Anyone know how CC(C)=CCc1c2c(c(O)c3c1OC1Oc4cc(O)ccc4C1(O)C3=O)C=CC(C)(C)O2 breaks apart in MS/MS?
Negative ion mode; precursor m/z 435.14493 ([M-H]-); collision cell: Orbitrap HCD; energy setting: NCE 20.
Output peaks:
417.13242 → 100 (C25H21O6-), 435.14313 → 77 (C25H23O7-), 391.15317 → 11 (C24H23O5-), 407.14847 → 10 (C24H23O6-), 44.99783 → 10 (CHO2-), 285.11203 → 8 (C17H17O4-), 299.12769 → 2 (C18H19O4-), 389.13763 → 2 (C24H21O5-)
